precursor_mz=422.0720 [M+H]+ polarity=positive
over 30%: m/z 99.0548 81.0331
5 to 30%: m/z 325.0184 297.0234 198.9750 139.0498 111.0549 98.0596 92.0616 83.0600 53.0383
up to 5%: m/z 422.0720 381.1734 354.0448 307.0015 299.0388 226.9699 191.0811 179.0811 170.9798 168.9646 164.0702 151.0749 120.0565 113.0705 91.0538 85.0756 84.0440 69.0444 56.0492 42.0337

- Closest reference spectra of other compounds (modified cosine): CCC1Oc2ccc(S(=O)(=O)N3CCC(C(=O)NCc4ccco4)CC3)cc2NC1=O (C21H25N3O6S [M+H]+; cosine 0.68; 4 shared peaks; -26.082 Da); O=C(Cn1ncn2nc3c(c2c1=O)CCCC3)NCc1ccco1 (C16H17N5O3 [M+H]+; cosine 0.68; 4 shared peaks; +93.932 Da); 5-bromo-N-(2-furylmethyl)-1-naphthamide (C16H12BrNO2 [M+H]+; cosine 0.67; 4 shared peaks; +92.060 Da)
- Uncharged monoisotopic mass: 421.0637
- Neutral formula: C18H20BrN3O4
- Formula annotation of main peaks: 325.0184 C13H14BrN2O3+; 111.0549 C5H7N2O+; 99.0548 C4H7N2O+; 81.0331 C5H5O+; 53.0383 C4H5+
- Calculate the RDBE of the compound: 10
- Can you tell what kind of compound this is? Benzenoids / Phenol ethers
- Please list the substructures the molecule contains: amide; benzene ring; furan; aryl bromide
- Assigned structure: CC(CC(=O)NCc1ccco1)=NNC(=O)COc1ccc(C)cc1Br
- Instrument: Orbitrap ID-X
- Collision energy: merged NCE 15/20/60
